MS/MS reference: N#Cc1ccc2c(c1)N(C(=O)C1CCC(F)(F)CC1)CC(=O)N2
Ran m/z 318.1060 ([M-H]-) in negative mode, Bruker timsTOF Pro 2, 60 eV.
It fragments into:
170.0357	100%
142.0408	43%
157.0278	9%
158.0356	5%
115.0300	3%
168.0561	3%
143.0251	3%
129.0337	3%
Ion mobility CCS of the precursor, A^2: 182.0
